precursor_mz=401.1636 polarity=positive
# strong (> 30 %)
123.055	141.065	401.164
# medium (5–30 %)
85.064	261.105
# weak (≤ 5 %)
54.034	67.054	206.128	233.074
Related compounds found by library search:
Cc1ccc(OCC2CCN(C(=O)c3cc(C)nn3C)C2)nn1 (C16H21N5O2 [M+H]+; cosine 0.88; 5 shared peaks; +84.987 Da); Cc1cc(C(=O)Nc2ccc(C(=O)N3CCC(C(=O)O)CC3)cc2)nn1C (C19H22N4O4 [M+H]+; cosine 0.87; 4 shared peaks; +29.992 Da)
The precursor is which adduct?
[M+H]+
Neutral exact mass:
400.1569
What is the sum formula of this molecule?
C20H24N4O3S
Interpreted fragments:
261.105 C14H17N2OS+, 123.055 C6H7N2O+, 85.064 C5H9O+
Rings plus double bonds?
11
Q: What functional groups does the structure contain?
amide, methoxy, benzene ring, pyrazole, thiazole
Structure, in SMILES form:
COc1ccc(C)c2sc(N(CC3CCCO3)C(=O)c3cc(C)n(C)n3)nc12
MS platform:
Orbitrap ID-X
CE:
NCE 20/45/60 merged
